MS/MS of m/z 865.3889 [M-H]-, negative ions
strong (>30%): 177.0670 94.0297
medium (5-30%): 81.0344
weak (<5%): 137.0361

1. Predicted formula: C45H54N8O10
2. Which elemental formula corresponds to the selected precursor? C45H53N8O10-
3. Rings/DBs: 23
4. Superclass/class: Organic acids and derivatives > Peptidomimetics > Depsipeptides
5. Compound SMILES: c1cccc(C2NC(=O)C3CC(=O)CCN3C(=O)C(Cc3ccc(N(C)C)cc3)N(C)C(=O)C3CCCN3C(=O)C(CC)NC(=O)C(NC(=O)c3ncccc3O)C(C)OC2=O)c1
6. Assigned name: Pristinamycin IA
7. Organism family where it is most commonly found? Streptomycetaceae
8. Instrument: Orbitrap ID-X
9. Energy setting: 60% (normalized)
